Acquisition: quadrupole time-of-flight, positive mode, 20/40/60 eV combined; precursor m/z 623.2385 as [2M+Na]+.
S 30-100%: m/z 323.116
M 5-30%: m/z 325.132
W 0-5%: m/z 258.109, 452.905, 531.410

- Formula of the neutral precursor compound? C12H20N4O3S
